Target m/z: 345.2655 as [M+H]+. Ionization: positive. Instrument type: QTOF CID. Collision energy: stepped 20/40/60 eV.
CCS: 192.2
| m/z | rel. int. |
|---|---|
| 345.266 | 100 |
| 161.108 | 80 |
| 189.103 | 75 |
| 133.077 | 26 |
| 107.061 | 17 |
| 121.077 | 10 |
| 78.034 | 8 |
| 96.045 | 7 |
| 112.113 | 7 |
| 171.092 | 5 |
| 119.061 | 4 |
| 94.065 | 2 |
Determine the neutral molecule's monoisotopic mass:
344.2576
Going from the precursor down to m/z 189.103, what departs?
C9H20N2
Formula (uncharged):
C20H32N4O
Unsaturation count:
7
Can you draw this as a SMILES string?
N1(c2ccccn2)CCCC(C(=O)N2CCC(CCN(C)C)CC2)C1
So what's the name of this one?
dimethyl(2-{1-[1-(pyridin-2-yl)piperidine-3-carbonyl]piperidin-4-yl}ethyl)amine
